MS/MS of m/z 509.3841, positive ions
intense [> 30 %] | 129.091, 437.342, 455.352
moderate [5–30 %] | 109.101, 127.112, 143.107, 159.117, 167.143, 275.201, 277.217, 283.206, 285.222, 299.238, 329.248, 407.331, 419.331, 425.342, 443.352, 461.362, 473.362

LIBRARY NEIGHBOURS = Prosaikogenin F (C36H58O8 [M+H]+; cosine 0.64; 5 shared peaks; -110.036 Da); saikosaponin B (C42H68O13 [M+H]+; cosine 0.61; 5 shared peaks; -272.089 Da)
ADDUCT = [M+H]+
CANDIDATE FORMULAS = C23H52N6O4S (-0.5 ppm), C30H52O6 (+0.9 ppm), C31H56OS2 (-0.9 ppm), C24H53N4O5P (+2.9 ppm), C23H49FN6O5 (+3.9 ppm); 26 CHNOPSFCl formulas within 5 ppm
FORMULA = C30H52O6
NP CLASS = Terpenoids > Triterpenoids
SMILES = CC(C)(O)C(O)CCC(CO)C1CCC2(C)C3=C(CC(O)C12C)C1(C)CC(O)C(O)C(C)(C)C1CC3
NAME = Fasciculol C
INSTRUMENT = Orbitrap ID-X
COLLISION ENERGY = NCE 20
